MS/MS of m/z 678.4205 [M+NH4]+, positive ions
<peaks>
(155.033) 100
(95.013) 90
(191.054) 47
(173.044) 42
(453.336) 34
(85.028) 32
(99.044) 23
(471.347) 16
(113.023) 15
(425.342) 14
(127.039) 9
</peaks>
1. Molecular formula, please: C37H56O10
2. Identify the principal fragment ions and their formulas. 191.054 C7H11O6+, 155.033 C7H7O4+, 95.013 C5H3O2+
3. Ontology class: Lipids and lipid-like molecules / Prenol lipids
4. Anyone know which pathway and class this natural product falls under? Terpenoids / Triterpenoids
5. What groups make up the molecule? carboxylic acid; ester; aldehyde; alcohol; methoxy; glycoside
6. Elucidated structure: COC(=O)C1OC(OC2CCC3(C)C(CCC4(C)C3CC=C3C5CC(C)(C)CCC5(C(=O)O)CCC34C)C2(C)C=O)C(O)C(O)C1O
7. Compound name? gypsogenin-3-O-glucuronide
8. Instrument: Orbitrap ID-X, MSn scans merged into one pseudo-MS2
9. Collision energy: stepped or merged NCE 15/20/40/60
